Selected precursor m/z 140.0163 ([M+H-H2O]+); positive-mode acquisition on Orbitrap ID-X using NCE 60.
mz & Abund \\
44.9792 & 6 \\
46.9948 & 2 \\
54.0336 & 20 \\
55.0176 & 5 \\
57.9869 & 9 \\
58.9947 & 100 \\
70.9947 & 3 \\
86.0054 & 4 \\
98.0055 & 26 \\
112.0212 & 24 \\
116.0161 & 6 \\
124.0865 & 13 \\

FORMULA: C6H7NO2S
NAME: 3-(2-Thiazolyl)propionic acid
SMILES: O=C(O)CCc1nccs1
